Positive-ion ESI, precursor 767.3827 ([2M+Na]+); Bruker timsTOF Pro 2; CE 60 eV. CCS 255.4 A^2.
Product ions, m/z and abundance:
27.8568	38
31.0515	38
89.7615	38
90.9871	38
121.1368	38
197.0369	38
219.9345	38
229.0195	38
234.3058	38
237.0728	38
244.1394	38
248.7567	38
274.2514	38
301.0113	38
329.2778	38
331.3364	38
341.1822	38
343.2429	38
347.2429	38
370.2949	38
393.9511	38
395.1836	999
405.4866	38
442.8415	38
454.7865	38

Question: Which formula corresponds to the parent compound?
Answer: C20H25FN4O2
Question: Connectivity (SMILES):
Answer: COCc1nc2n(n1)CC(NC(=O)C1(c3ccccc3F)CCCC1)CC2
